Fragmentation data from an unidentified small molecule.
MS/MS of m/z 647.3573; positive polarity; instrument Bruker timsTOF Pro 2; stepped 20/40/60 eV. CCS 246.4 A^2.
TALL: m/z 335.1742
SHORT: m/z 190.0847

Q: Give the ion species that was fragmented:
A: [2M+Na]+
Q: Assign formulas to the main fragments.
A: 335.1742 C19H24N2NaO2+
Q: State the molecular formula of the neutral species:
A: C19H24N2O2
Q: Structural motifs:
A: amide; benzene ring; piperidine
Q: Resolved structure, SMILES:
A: CCC(=O)N1CCCCC1C(=O)N1CC2(CC2)c2ccccc21
Q: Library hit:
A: 1-[2-({1',2'-dihydrospiro[cyclopropane-1,3'-indol]-1'-yl}carbonyl)piperidin-1-yl]propan-1-one
